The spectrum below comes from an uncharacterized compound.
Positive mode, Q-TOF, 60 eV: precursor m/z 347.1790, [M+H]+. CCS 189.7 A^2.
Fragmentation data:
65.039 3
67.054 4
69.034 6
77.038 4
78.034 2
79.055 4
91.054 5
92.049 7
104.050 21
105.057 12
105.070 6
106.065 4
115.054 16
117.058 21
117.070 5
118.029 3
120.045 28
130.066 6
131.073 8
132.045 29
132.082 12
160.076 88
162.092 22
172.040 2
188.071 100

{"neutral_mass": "346.1715", "precursor_ion": "C19H27N2O2S+", "fragments": "188.071 C11H10NO2+; 160.076 C10H10NO+; 132.045 C8H6NO+", "formula": "C19H26N2O2S", "rdbe": "8", "groups": "amide, lactam, thioether, benzene ring", "smiles": "CCSC1CCC(N(C)C(=O)c2ccc(N3CCCC3=O)cc2)C1"}
